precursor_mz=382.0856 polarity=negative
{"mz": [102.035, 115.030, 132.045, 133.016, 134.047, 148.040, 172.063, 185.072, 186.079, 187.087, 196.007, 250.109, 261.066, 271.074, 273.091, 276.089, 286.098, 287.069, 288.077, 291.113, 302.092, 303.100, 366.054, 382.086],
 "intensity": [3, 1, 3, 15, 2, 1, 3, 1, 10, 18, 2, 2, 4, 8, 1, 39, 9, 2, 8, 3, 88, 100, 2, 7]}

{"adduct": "[M-H]-", "formula": "C19H17N3O4S", "fragments": "187.087 C11H11N2O-, 102.035 C7H4N-", "rdbe": "13", "class": "Quinolones and derivatives", "smiles": "COc1cc(C#N)ccc1S(=O)(=O)Nc1ccc2c(c1)cc(C)c(=O)n2C", "name": "NI-57", "instrument": "Orbitrap ID-X", "collision_energy": "NCE 45"}
